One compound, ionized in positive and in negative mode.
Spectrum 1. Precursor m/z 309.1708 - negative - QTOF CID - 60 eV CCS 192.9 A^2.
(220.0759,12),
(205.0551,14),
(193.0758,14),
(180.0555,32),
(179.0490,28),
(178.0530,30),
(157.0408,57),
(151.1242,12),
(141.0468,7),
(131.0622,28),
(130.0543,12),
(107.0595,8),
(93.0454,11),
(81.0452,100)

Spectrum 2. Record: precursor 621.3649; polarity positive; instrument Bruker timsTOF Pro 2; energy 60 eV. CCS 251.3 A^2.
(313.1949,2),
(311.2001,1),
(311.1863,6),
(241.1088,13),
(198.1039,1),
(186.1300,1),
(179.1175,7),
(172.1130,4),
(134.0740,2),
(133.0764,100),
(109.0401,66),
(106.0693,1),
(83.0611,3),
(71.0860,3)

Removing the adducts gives 310.1781 from 309.1708 as [M-H]-; 310.1788 from 621.3649 as [2M+H]+.
1. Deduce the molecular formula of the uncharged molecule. C18H22N4O
2. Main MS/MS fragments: from the [2M+H]+ precursor, 311.1863 C18H23N4O+; 241.1088 C13H13N4O+; 179.1175 C10H15N2O+; 133.0764 C8H9N2+; 109.0401 C5H5N2O+
3. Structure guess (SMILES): CCC(CC)n1ncc(C(=O)Nc2ccccc2CC#N)c1C
